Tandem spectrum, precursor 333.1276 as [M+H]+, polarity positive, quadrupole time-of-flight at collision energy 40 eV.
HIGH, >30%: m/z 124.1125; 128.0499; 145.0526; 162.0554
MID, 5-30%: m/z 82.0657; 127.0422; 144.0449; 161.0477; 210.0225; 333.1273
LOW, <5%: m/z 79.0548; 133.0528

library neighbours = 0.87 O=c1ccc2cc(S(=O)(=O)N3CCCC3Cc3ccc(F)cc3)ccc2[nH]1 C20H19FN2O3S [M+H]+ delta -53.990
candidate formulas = C17H20N2O3S (+2.6 ppm), C12H26FO5PS (-5.8 ppm), C12H20F4N2O2S (+6.5 ppm), C14H21F5OS (-9.0 ppm); 75 CHNOPSFCl formulas within 10 ppm
formula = C17H20N2O3S
precursor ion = C17H21N2O3S+
smiles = c1c(S(=O)(=O)N2CCC(C3CC3)CC2)ccc2[nH]c(=O)ccc12
